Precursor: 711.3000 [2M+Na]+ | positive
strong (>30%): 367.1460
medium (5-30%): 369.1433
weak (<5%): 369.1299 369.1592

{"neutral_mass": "344.1558", "formula": "C19H24N2O2S", "instrument": "Bruker timsTOF Pro 2", "collision_energy": "20 eV", "ccs": "278.1"}
